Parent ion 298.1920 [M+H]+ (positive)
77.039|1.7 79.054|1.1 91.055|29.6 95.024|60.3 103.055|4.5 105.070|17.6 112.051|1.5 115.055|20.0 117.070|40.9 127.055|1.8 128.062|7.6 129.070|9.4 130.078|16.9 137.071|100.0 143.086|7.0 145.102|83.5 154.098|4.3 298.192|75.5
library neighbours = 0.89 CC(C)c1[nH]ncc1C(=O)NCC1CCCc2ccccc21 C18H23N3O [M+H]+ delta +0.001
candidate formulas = C10H25ClFN7 (+1.1 ppm), C18H23N3O (+2.1 ppm), C10H27N5O3S (+4.2 ppm), C14H29ClFNO2 (-7.9 ppm); 15 CHNOPSFCl formulas within 10 ppm
formula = C18H23N3O
diagnostic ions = 91.055 = benzyl/tropylium
rdbe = 9
name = 1-(propan-2-yl)-N-[(1,2,3,4-tetrahydronaphthalen-1-yl)methyl]-1H-pyrazole-4-carboxamide
smiles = CC(C)n1cc(C(=O)NCC2CCCc3ccccc32)cn1
instrument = Bruker timsTOF Pro 2
collision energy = stepped 20/40/60 eV
ccs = 174.0
